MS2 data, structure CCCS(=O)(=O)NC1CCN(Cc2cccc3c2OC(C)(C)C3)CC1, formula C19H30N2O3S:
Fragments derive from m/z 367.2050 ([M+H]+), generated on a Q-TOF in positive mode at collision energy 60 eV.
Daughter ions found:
          Peak m/z Relative intensity         annotation
            91.055                599              C7H7+
           105.070                168              C8H9+
           119.050                999             C8H7O+
           128.063                 47             C10H8+
           133.065                 59             C9H9O+
           133.102                 64            C10H13+
           146.073                 43           C10H10O+
           161.097                469           C11H13O+
Ion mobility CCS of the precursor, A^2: 190.6
